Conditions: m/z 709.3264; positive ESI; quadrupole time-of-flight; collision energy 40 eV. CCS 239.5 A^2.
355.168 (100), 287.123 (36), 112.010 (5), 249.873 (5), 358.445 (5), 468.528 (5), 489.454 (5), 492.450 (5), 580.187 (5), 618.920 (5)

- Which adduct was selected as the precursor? [2M+H]+
- Based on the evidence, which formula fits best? C18H19FN6O
